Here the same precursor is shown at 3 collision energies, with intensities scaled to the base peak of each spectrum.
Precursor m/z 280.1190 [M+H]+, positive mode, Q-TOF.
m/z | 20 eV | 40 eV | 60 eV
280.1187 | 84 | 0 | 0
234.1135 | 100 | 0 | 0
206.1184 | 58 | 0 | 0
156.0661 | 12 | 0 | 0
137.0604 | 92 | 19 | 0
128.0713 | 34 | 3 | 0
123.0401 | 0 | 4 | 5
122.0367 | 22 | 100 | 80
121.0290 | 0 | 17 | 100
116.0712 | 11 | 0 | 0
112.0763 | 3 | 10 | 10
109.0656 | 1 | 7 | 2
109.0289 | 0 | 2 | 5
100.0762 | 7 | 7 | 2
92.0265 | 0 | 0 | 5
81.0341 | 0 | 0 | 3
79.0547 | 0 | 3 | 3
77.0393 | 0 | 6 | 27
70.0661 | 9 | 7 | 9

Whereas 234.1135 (C13H16NO3+) is the most intense fragment under gentle conditions, 121.0290 (C7H5O2+) prevails under harsh ones.
- What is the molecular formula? C14H17NO5
- What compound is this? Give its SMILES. COc1ccccc1OCC(=O)N1CCCC1C(=O)O
